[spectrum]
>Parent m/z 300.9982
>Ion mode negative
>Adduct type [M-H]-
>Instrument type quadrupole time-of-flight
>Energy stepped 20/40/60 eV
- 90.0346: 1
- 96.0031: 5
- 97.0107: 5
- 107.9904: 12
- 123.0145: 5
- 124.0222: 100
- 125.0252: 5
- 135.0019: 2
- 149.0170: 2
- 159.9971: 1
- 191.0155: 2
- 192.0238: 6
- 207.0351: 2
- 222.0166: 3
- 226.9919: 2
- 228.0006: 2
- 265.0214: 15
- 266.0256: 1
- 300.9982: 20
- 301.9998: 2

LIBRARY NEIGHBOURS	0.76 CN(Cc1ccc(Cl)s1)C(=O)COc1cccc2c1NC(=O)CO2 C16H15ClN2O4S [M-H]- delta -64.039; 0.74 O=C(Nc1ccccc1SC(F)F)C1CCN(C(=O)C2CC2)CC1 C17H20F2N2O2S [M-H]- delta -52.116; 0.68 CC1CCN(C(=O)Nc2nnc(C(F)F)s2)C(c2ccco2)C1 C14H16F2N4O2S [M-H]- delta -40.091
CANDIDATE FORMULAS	C9H15ClO5S2 (+1.8 ppm), C10H11ClN4OS2 (-2.7 ppm), C12H5F3O6 (+5.5 ppm), C6H10F4O7S (-9.5 ppm); 76 CHNOPSFCl formulas within 10 ppm
FORMULA	C10H11ClN4OS2
FRAGMENTS	265.0214 C10H9N4OS2-; 124.0222 C6H6NS-; 123.0145 C6H5NS-; 107.9904 C5H2NS-; 97.0107 C5H5S-; 96.0031 C5H4S-
NEUTRAL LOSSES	ClH (hydrogen chloride) to 265.0214
RDBE	7
SMILES	Cc1nnc(NC(=O)N(C)Cc2ccc(Cl)s2)s1
